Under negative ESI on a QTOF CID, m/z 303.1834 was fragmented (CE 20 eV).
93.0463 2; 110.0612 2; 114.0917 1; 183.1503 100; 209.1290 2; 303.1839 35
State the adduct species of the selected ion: [M-H]-. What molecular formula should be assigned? C16H24N4O2. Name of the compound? N3-(2-methylpropyl)-N1-(pyridin-4-yl)piperidine-1,3-dicarboxamide. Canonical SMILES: CC(C)CNC(=O)C1CCCN(C(=O)Nc2ccncc2)C1.
